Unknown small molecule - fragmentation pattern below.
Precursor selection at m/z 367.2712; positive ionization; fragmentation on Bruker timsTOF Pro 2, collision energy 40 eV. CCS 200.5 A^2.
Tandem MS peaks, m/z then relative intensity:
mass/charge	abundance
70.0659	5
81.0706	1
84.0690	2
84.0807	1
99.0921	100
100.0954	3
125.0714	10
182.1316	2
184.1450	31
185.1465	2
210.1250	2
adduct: [M+H]+
neutral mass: 366.2631
precursor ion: C19H35N4O3+
fragments: 184.1450 C9H18N3O+; 125.0714 C6H9N2O+; 99.0921 C5H11N2+; 70.0659 C4H8N+
formula: C19H34N4O3
rdbe: 5
groups: amide; tertiary amine; urea; piperazine
smiles: CC(C)CC1OCCCC1NC(=O)N1CCN(CC(=O)NC2CC2)CC1
